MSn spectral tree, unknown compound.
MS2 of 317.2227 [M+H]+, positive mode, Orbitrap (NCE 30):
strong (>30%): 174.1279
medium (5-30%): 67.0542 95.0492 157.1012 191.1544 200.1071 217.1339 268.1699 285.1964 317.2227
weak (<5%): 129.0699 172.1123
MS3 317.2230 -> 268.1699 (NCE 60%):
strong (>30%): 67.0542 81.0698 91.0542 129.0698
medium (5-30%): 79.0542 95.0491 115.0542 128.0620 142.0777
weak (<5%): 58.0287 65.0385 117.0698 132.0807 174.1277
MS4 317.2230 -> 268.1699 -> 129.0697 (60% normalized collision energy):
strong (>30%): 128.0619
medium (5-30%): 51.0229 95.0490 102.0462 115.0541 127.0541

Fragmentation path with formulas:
C19H29N2O2+ -(CH7NO)-> C18H22NO+ -(C8H13NO)-> C10H9+
1. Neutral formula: C19H28N2O2
2. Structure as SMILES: COC1CCCC1C(=O)N1CCC(CN)(c2ccccc2)CC1
